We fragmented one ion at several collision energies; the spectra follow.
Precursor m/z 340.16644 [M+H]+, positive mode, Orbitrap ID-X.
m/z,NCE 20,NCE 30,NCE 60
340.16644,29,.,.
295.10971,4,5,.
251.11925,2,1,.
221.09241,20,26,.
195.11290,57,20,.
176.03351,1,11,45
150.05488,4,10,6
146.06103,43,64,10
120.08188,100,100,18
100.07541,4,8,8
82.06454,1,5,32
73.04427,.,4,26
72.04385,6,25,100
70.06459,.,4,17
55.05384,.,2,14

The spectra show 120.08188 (C5H11FNO+) as the strongest signal at low energy, with 72.04385 (C3H6NO+) taking its place at high energy.
1. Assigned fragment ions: 221.09241 C11H13N2O3+; 195.11290 C10H15N2O2+; 176.03351 C9H6NO3+; 150.05488 C8H8NO2+; 146.06103 C6H9FNO2+; 120.08188 C5H11FNO+; 82.06454 C5H8N+; 73.04427 C4H6F+
2. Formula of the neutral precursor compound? C16H22FN3O4
3. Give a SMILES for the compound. COc1cc(C(=O)N(C)C)ccc1NC(=O)N1CCC(F)(CO)C1
